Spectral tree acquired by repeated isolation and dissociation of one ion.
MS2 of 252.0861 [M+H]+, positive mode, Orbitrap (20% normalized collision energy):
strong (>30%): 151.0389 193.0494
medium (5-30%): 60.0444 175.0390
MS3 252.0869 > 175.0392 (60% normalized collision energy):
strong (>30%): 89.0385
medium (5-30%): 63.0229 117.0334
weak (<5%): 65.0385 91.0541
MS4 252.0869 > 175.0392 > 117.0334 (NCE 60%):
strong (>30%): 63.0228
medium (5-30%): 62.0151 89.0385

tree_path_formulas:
C12H14NO5+ -(C2H7NO2)-> C10H7O3+ -(C2H2O2)-> C8H5O+
Question: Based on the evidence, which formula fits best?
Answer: C12H13NO5
Question: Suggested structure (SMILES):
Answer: c1c(C(CC(=O)O)NC(C)=O)ccc2c1OCO2
